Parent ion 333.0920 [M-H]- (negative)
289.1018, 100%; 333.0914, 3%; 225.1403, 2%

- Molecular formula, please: C16H18N2O4S
- Structure, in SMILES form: O=C(O)CC1CCCCN1S(=O)(=O)c1cccc2cnccc12
- Instrument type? Bruker timsTOF Pro 2
- Collision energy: 20 eV
- Collision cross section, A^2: 174.8
